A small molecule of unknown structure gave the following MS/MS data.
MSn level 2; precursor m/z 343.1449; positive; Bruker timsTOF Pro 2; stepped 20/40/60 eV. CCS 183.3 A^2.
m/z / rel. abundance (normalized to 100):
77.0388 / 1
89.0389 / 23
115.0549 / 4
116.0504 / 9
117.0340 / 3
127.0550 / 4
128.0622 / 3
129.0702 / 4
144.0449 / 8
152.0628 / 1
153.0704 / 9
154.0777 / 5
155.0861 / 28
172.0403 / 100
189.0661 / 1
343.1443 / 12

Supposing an [M+H]+ ion, M works out to 343.1449 - 1.0073 = 342.1376 Da.
Accurate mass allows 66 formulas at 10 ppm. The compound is C22H18N2O2 (+2.3 ppm, 15 rings plus double bonds).
Consistent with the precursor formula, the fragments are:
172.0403 C10H6NO2+, loss of C12H13N
155.0861 C12H11+, loss of C10H8N2O2
154.0777 C12H10+, loss of C10H9N2O2
153.0704 C12H9+, loss of C10H10N2O2
144.0449 C9H6NO+, loss of C13H13NO
129.0702 C10H9+, loss of C12H10N2O2
127.0550 C10H7+, loss of C12H12N2O2
116.0504 C8H6N+, loss of C14H13NO2
89.0389 C7H5+, loss of C15H14N2O2
Substructures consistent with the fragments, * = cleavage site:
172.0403 *C(=O)c1ccc(-c2cnco2)cc1
155.0861 *CCc1cccc2ccccc12
154.0777 *CCc1cccc2ccccc12
153.0704 *CCc1cccc2ccccc12
Here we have N-[2-(naphthalen-1-yl)ethyl]-4-(1,3-oxazol-5-yl)benzamide, C22H18N2O2, whose SMILES is O=C(NCCc1cccc2ccccc12)c1ccc(-c2cnco2)cc1.
